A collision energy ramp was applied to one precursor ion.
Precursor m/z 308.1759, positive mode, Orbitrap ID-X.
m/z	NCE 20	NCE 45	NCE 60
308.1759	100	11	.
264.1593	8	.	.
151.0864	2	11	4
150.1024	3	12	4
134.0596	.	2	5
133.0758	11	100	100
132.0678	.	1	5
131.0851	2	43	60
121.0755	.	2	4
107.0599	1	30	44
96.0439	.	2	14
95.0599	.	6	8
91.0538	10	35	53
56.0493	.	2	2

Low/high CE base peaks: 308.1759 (C19H22N3O+) / 133.0758 (C8H9N2+).
Question: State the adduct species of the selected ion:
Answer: [M+H]+
Question: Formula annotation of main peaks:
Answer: 151.0864 C8H11N2O+, 150.1024 C8H12N3+, 133.0758 C8H9N2+, 131.0851 C10H11+, 107.0599 C6H7N2+, 96.0439 C5H6NO+, 91.0538 C7H7+
Question: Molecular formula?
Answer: C19H21N3O
Question: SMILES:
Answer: O=C(NC1CN(c2ccccn2)C1)C1CCCc2ccccc21
